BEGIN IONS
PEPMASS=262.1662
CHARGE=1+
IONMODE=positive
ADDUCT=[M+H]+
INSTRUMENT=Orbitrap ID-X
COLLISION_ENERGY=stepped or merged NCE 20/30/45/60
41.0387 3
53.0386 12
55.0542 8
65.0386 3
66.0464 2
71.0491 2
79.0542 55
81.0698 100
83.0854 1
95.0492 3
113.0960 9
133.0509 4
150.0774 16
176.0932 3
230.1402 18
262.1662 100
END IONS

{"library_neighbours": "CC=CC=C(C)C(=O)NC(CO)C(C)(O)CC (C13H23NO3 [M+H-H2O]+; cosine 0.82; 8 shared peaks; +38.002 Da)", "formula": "C13H19N5O", "fragments": "230.1402 C12H16N5+, 150.0774 C6H8N5+, 81.0698 C6H9+, 79.0542 C6H7+, 53.0386 C4H5+", "neutral_losses": "CH4O (methanol) to 230.1402", "smiles": "c12cnn(C)c1ncnc2NC1CC(OC)C1(C)C"}
